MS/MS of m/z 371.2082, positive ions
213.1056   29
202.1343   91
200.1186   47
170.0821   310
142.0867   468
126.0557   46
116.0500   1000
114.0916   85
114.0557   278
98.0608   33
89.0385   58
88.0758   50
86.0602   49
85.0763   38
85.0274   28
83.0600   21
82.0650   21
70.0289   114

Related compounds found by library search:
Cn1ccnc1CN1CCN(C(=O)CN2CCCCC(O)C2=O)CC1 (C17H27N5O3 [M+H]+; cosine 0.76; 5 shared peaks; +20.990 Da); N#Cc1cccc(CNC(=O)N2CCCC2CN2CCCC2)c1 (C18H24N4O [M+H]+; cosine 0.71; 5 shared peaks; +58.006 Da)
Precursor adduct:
[M+H]+
Formula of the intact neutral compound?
C20H26N4O3
Fragment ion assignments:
170.0821 C8H12NO3+; 142.0867 C7H12NO2+; 116.0500 C8H6N+; 114.0557 C5H8NO2+; 70.0289 C3H4NO+
Contained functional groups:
amide, tertiary amine, nitrile, benzene ring, piperazine, morpholine
Which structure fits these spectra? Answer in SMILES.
N#Cc1ccc(CN2CCN(C(=O)CCC(=O)N3CCOCC3)CC2)cc1
Which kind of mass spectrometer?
Bruker timsTOF Pro 2
CE:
60 eV
CCS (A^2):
190.5
